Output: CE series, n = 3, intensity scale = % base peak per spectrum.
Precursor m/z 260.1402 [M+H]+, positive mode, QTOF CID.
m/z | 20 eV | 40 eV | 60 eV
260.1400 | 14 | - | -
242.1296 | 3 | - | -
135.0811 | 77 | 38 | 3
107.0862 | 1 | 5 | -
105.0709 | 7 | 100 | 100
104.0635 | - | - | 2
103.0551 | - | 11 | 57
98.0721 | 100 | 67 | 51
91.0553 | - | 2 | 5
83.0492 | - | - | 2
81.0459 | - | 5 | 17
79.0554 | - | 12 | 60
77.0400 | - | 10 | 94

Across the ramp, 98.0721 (C4H8N3+) is the base peak at the low end and 105.0709 (C8H9+) at the high end.
Question: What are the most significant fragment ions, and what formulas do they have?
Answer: 135.0811 C9H11O+, 105.0709 C8H9+, 103.0551 C8H7+, 98.0721 C4H8N3+, 81.0459 C4H5N2+, 79.0554 C6H7+, 77.0400 C6H5+
Question: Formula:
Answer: C14H17N3O2
Question: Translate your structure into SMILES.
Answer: COc1ccc(C)cc1CC(=O)Nc1cc(C)n[nH]1
